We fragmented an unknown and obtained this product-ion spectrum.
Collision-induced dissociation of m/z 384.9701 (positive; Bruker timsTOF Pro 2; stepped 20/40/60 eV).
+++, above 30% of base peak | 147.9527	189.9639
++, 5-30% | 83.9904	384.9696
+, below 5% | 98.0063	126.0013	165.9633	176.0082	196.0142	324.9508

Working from [M+H]+: M = 384.9701 - 1.0073 = 383.9628 Da.
Mass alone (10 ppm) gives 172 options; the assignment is C12H8ClF3N2O3S2, error +2.9 ppm, RDBE 8.
Fragment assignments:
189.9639 C5H4NO3S2+, loss of C7H5ClF3N
147.9527 C3H2NO2S2+, loss of C9H7ClF3NO
83.9904 C3H2NS+, loss of C9H7ClF3NO3S
Pretty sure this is N-[2-chloro-6-(trifluoromethyl)phenyl]-2-(1,3-thiazole-2-sulfonyl)acetamide, C12H8ClF3N2O3S2, SMILES O=C(CS(=O)(=O)c1nccs1)Nc1c(Cl)cccc1C(F)(F)F.
